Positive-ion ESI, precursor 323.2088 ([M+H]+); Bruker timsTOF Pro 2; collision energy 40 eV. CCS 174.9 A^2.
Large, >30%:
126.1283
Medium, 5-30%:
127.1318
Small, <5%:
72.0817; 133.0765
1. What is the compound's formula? C16H26N4O3
2. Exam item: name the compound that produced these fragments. 2-(azepan-1-yl)-1-[(2R,4R)-4-hydroxy-2-(3-methyl-1,2,4-oxadiazol-5-yl)pyrrolidin-1-yl]propan-1-one
3. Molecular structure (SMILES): Cc1noc(C2CC(O)CN2C(=O)C(C)N2CCCCCC2)n1
